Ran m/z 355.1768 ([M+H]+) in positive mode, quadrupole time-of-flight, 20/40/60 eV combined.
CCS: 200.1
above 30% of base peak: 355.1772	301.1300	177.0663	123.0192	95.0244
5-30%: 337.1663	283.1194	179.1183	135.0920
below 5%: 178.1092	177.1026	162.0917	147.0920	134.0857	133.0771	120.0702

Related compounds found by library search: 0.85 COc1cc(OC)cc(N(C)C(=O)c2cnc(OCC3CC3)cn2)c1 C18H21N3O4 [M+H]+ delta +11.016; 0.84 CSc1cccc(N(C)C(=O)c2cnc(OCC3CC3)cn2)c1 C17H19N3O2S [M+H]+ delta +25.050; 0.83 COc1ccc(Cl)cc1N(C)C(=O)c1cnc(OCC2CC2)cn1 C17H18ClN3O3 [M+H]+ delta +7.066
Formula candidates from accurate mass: C19H22N4O3 (+0.9 ppm), C12H28ClN6O2P (-1.3 ppm), C15H30O7S (-4.8 ppm), C9H23ClF4N8 (+7.0 ppm); 54 CHNOPSFCl formulas within 10 ppm
What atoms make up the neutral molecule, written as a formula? C19H22N4O3
Annotate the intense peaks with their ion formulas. 301.1300 C15H17N4O3+; 179.1183 C10H15N2O+; 177.0663 C9H9N2O2+; 123.0192 C5H3N2O2+; 95.0244 C4H3N2O+
Unsaturation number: 11
Resolved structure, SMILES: O=C(Nc1cccc(N2CCOCC2)c1)c1cnc(OCC2CC2)cn1
